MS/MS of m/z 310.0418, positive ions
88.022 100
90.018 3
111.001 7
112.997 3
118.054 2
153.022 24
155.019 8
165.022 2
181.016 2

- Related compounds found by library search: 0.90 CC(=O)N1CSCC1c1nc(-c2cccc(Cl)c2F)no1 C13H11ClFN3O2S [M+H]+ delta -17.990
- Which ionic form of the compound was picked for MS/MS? [M+H]+
- Provide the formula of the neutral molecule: C13H12ClN3O2S
- Key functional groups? amide; thioether; benzene ring; aryl chloride
- Which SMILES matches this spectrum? CC(=O)N1CSCC1c1nc(-c2cccc(Cl)c2)no1
- Instrument: Bruker timsTOF Pro 2
- Collision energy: 40 eV
- CCS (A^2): 167.2
